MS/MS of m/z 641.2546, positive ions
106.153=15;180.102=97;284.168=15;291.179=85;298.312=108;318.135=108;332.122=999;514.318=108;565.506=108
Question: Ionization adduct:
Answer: [2M+Na]+
Question: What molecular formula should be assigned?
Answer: C14H19N3O5
Question: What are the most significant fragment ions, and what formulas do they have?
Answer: 332.122 C14H19N3NaO5+
Question: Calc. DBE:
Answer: 7
Question: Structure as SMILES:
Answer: Cn1c(=O)[nH]cc(C(=O)N2CCCC(CCC(=O)O)C2)c1=O
Question: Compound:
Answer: 3-[1-(3-methyl-2,4-dioxo-1,2,3,4-tetrahydropyrimidine-5-carbonyl)piperidin-3-yl]propanoic acid
Question: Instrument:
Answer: Bruker timsTOF Pro 2
Question: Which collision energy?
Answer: 40 eV
Question: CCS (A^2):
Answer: 287.0
